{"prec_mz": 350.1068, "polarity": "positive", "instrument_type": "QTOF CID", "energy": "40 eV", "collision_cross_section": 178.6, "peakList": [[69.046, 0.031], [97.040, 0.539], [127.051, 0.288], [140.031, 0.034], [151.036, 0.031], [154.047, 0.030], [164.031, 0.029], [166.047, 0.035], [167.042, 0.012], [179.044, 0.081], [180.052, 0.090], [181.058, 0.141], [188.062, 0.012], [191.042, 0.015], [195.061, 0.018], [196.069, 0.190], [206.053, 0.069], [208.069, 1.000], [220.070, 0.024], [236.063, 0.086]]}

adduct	[M+H]+
formula	C15H13F2N5O3
smiles	Cc1noc(COCC(=O)Nc2cc(-c3cccc(F)c3F)n[nH]2)n1
